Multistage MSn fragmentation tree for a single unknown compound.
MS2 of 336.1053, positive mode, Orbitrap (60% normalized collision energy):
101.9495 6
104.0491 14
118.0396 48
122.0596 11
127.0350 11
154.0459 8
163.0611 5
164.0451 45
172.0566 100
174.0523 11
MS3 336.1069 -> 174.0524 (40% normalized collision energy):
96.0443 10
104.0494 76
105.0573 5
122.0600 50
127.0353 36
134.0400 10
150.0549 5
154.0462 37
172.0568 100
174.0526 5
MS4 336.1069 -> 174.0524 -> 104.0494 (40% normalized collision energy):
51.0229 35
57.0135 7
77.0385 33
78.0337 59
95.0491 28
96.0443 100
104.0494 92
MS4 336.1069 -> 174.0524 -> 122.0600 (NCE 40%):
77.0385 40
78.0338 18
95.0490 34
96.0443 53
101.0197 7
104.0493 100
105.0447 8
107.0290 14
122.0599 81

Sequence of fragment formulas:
C15H13F3N5O+ -(C7H6N4O)-> C8H7F3N+ -(CHF3)-> C7H6N+
Anyone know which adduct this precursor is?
[M+H]+
Formula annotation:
C15H12F3N5O
SMILES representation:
CC(NC(=O)c1ccnc2ccnn12)c1ccc(C(F)(F)F)nc1
